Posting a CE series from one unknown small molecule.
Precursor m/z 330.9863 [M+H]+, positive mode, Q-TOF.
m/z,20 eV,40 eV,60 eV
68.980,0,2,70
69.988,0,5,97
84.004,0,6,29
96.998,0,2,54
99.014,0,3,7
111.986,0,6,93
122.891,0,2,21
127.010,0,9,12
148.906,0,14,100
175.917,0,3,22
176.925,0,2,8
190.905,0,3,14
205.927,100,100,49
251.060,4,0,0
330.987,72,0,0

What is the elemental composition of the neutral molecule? C10H11BrN4O2S
Elucidated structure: COc1nsc(CNc2nnc(C3CC3)o2)c1Br
